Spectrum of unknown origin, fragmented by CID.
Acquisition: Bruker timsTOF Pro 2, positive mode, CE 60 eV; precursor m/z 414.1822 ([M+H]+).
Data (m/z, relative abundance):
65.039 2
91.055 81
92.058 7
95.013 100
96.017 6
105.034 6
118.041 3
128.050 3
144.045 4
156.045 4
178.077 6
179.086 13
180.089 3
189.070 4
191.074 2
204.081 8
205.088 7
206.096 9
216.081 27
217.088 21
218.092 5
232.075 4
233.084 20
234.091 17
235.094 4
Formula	C25H23N3O3
Groups	amide; benzene ring; indole; piperazine; furan
Smiles	O=C(c1ccco1)N1CCN(C(=O)c2cc3ccccc3n2Cc2ccccc2)CC1
Name	1-benzyl-2-[4-(furan-2-carbonyl)piperazine-1-carbonyl]-1H-indole
